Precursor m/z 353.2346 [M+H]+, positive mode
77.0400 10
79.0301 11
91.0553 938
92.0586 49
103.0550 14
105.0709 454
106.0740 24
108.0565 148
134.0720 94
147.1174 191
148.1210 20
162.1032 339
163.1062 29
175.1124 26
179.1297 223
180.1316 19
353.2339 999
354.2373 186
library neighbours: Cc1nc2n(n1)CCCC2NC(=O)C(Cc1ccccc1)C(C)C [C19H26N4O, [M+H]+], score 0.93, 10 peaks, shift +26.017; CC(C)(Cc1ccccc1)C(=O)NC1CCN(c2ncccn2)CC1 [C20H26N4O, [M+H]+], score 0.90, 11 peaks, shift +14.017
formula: C21H28N4O
diagnostic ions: 91.0553 = benzyl/tropylium
groups: amide, benzene ring, piperidine, pyrimidine
smiles: CC(C)C(Cc1ccccc1)C(=O)NC1CCN(c2ncccn2)CC1
name: 2-benzyl-3-methyl-N-[1-(pyrimidin-2-yl)piperidin-4-yl]butanamide
instrument: Bruker timsTOF Pro 2
collision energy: stepped 20/40/60 eV
ccs: 179.6
